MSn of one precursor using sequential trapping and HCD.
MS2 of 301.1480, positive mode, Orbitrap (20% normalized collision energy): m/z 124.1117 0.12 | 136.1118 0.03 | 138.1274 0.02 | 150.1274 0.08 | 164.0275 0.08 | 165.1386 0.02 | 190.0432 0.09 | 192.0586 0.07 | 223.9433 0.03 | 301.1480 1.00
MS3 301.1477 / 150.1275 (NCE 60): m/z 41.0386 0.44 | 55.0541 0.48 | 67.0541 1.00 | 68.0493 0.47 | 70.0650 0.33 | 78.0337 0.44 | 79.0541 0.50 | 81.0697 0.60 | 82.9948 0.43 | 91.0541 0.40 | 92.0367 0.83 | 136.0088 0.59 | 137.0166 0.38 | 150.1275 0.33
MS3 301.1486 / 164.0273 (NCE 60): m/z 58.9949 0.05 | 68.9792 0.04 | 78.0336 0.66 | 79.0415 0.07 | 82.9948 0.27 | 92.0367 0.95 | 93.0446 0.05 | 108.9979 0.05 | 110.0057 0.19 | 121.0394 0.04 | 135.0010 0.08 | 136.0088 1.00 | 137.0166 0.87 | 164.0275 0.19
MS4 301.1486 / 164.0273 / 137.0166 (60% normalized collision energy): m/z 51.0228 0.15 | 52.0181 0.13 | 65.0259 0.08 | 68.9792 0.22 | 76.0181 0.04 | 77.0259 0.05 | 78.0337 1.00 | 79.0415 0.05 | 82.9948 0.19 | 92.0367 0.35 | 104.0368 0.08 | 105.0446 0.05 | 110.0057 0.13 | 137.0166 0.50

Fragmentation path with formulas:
C16H21N4S+, minus C6H5N3S gives C10H16N+
C16H21N4S+, minus C9H15N gives C7H6N3S+, minus CHN gives C6H5N2S+
1. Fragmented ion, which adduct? [M+H]+
2. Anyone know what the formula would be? C16H20N4S
3. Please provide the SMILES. c1cc2sc(N3CC(N4CC5CCCC5C4)C3)nc2cn1
